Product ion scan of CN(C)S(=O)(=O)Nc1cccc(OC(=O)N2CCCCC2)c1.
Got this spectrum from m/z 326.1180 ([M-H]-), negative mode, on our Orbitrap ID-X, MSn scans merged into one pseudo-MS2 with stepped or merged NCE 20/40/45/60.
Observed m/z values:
strong (>30%): 128.071 326.117 218.105
weak (<5%): 82.066
